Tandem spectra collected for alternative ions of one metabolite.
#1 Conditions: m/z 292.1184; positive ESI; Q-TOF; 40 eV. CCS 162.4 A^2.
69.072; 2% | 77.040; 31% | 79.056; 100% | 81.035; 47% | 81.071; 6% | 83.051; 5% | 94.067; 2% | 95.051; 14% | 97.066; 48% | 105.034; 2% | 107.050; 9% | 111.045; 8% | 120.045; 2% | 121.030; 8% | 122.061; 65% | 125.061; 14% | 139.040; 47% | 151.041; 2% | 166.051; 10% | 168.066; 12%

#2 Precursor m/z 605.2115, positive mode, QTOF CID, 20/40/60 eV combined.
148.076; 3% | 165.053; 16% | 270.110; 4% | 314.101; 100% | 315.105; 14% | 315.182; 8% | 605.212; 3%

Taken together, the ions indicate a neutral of 291.1111 from 292.1184 as [M+H]+, 291.1111 from 605.2115 as [2M+Na]+.
{"formula": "C15H17NO5", "fragments": "from the [M+H]+ precursor, 139.040 C7H7O3+; 122.061 C7H8NO+; 97.066 C6H9O+; 81.035 C5H5O+; 79.056 C6H7+", "smiles": "O=C(O)C1c2ccoc2CCN1C(=O)C1CC2CCC1O2"}
